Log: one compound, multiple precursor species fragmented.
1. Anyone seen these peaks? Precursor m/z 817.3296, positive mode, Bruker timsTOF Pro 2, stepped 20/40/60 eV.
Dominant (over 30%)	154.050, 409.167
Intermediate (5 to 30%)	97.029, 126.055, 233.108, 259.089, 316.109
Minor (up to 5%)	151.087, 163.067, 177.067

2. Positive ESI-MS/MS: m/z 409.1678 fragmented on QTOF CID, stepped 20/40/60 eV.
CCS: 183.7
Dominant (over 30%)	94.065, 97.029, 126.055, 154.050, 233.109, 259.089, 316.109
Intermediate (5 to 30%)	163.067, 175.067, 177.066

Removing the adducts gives 408.1612 from 817.3296 as [2M+H]+, 408.1605 from 409.1678 as [M+H]+.
Formula	C22H21FN4O3
Fragments	from the [M+H]+ precursor, 316.109 C16H15FN3O3+; 259.089 C14H12FN2O2+; 154.050 C7H8NO3+; 97.029 C5H5O2+; 94.065 C6H8N+
Smiles	O=C(CNC(=O)C1CCOC1c1cnn(-c2ccccc2F)c1)Nc1ccccc1
Name	2-{[(2S,3S)-2-[1-(2-fluorophenyl)-1H-pyrazol-4-yl]oxolan-3-yl]formamido}-N-phenylacetamide
